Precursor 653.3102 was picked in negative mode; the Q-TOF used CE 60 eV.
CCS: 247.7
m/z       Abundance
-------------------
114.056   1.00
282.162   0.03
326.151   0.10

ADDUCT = [2M-H]-
FORMULA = C18H21N3O3
NAME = 1-[2-(3,5-dimethyl-1-phenyl-1H-pyrazol-4-yl)acetyl]pyrrolidine-3-carboxylic acid
SMILES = Cc1nn(-c2ccccc2)c(C)c1CC(=O)N1CCC(C(=O)O)C1
